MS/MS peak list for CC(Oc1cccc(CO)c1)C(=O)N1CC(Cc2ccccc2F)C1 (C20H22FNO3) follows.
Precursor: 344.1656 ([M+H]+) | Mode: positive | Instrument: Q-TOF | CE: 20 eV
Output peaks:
m/z 107.0502 (I=5.4)
m/z 109.0456 (I=3.3) [C7H6F+]
m/z 133.0652 (I=13.2) [C9H9O+]
m/z 135.0809 (I=21.4) [C9H11O+]
m/z 151.0759 (I=3.0) [C9H11O2+]
m/z 161.0596 (I=3.9) [C10H9O2+]
m/z 164.0872 (I=34.0) [C10H11FN+]
m/z 166.1029 (I=3.1) [C10H13FN+]
m/z 190.1034 (I=2.8) [C12H13FN+]
m/z 192.1189 (I=4.8) [C12H15FN+]
m/z 221.1215 (I=7.9) [C13H16FNO+]
m/z 254.1332 (I=3.3) [C17H17FN+]
m/z 269.1349 (I=3.2)
m/z 298.1605 (I=55.1) [C19H21FNO+]
m/z 326.1555 (I=100.0) [C20H21FNO2+]
m/z 344.1665 (I=7.7) [C20H23FNO3+]
Collision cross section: 182.5
